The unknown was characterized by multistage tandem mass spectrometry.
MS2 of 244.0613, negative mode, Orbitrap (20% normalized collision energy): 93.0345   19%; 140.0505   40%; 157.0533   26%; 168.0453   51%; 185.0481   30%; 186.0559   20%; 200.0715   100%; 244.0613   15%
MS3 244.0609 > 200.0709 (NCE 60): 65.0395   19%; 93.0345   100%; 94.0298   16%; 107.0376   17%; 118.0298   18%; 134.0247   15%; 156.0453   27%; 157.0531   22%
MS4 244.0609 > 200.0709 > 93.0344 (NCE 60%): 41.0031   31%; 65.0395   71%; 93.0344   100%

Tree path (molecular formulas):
C13H10NO4- -(CO2)-> C12H10NO2- -(C6H5NO)-> C6H5O-
Adduct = [M-H]-
Formula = C13H11NO4
Smiles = COc1ccccc1-n1cc(C(=O)O)ccc1=O
